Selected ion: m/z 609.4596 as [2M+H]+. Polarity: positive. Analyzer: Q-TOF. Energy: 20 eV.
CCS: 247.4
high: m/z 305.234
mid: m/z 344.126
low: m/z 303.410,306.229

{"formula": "C17H28N4O"}
